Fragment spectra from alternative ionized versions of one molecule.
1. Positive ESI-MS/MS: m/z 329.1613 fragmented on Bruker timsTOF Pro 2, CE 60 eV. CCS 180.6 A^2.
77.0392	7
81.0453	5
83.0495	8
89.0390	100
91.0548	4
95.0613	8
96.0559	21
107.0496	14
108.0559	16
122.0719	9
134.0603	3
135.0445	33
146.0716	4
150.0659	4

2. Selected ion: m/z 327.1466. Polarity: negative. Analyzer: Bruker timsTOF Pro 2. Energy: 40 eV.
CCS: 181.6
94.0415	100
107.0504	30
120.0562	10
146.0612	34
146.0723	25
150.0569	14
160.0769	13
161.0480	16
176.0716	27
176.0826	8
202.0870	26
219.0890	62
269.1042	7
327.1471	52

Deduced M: 328.1540 from 329.1613 as [M+H]+, 328.1539 from 327.1466 as [M-H]-.
Question: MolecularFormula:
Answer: C17H20N4O3
Question: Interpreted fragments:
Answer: from the [M-H]- precursor, 219.0890 C10H11N4O2-; 176.0716 C10H10NO2-; 146.0612 C9H8NO-; 107.0504 C7H7O-; 94.0415 C4H4N3-
Question: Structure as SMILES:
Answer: C1CC(NC(=O)c2cccc(CO)c2)C(Nc2ccncn2)CO1
